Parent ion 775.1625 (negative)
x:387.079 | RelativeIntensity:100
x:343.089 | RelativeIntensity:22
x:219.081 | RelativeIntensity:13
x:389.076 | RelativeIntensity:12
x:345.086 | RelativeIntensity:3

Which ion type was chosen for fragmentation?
[2M-H]-
Elemental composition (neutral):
C16H21ClN2O5S
Main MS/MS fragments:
219.081 C8H15N2O3S-
Which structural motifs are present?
carboxylic acid, tertiary amine, sulfonamide, benzene ring, morpholine, aryl chloride
SMILES:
Cc1c(Cl)cc(C(=O)O)cc1S(=O)(=O)NCC1(N2CCOCC2)CC1
Which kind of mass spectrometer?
Bruker timsTOF Pro 2
Energy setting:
40 eV
Collision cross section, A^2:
264.9
